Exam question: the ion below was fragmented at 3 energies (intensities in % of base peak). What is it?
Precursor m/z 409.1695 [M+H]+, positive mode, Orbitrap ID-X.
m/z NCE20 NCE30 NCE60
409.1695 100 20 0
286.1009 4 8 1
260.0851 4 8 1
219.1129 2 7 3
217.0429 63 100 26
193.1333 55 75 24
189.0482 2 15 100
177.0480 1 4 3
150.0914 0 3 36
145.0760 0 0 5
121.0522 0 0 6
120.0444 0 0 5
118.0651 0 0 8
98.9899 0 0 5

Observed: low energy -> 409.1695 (C22H25N4O2S+) base peak; high energy -> 189.0482 (C10H9N2S+) base peak.
{"fragments": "217.0429 C11H9N2OS+, 193.1333 C11H17N2O+, 189.0482 C10H9N2S+, 150.0914 C9H12NO+", "formula": "C22H24N4O2S", "smiles": "COc1ccccc1N1CCN(C(=O)Cc2csc(Nc3ccccc3)n2)CC1"}
